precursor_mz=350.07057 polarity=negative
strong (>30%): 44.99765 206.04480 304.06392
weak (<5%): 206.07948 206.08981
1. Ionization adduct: [M+HCOO]-
2. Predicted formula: C15H15NO4S
3. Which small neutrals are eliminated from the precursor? CH2O2 (formic acid from the adduct) to 304.06392
4. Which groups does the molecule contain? amide; alcohol; benzene ring; thiophene
5. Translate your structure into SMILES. Cc1ccsc1C(O)CNC(=O)c1ccc2c(c1)OCO2
6. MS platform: Orbitrap ID-X
7. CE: 20% (normalized)
